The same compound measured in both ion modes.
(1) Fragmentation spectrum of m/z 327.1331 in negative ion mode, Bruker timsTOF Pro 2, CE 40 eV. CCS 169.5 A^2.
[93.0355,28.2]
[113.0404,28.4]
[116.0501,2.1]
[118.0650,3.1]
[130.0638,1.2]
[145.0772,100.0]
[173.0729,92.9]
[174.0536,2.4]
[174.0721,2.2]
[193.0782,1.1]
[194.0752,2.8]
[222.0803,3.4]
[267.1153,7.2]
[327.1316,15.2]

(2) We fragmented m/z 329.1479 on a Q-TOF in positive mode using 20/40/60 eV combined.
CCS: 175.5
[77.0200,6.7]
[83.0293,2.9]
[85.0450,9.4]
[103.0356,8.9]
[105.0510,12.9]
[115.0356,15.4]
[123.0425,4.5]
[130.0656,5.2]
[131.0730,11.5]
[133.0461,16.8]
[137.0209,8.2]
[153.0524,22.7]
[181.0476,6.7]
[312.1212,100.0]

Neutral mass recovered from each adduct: 328.1404 from 327.1331 as [M-H]-, 328.1406 from 329.1479 as [M+H]+.
formula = C16H19F3N2O2
fragments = from the [M+H]+ precursor, 312.1212 C16H17F3NO2+, 153.0524 C6H8F3O+, 133.0461 C6H7F2O+, 115.0356 C6H5F2+, 105.0510 C5H7F2+
smiles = C1(N)c2ccccc2CC1NC(=O)C1(C(F)(F)F)CCOCC1
